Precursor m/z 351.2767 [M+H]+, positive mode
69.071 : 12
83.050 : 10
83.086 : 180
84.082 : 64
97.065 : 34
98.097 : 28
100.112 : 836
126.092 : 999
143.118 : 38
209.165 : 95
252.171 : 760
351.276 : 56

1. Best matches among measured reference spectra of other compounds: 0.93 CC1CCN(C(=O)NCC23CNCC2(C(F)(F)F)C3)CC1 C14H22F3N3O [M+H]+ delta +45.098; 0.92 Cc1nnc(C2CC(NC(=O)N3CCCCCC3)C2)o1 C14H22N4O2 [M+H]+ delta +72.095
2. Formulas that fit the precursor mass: C19H34N4O2 (+3.6 ppm), C14H35ClN8 (+6.0 ppm), C14H32F2N8 (-6.8 ppm), C24H34N2 (-7.9 ppm), C12H31FN10O (+8.0 ppm); 11 CHNOPSFCl formulas within 10 ppm
3. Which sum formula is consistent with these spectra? C19H34N4O2
4. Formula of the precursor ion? C19H35N4O2+
5. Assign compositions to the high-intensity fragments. 252.171 C13H22N3O2+, 209.165 C12H21N2O+, 126.092 C7H12NO+, 100.112 C6H14N+, 83.086 C6H11+
6. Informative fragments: 84.082 = tetrahydropyridinium (piperidine type)
7. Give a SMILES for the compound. CC1CCN(C(=O)NCC(NC(=O)N2CCC(C)CC2)C2CC2)CC1
8. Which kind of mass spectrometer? Bruker timsTOF Pro 2
9. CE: stepped 20/40/60 eV
10. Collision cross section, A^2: 195.7
